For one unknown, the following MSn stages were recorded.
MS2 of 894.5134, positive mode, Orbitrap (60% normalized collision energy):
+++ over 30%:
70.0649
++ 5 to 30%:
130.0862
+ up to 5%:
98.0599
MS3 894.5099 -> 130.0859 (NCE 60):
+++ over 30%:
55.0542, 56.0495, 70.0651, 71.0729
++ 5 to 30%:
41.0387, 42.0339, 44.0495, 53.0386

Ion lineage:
C50H68N7O8+ -(C44H56N6O6)-> C6H12NO2+
What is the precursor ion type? [M+H]+
Which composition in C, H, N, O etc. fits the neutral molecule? C50H67N7O8
Which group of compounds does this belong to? Organic acids and derivatives > Carboxylic acids and derivatives > Amino acids, peptides, and analogues
Report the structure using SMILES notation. COC(=O)NC(C(=O)N1CCCC1C(=O)Nc1ccc(C2CCC(c3ccc(NC(=O)C4CCCN4C(=O)C(NC(=O)OC)C(C)C)cc3)N2c2ccc(C(C)(C)C)cc2)cc1)C(C)C
State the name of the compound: Ombitasvir
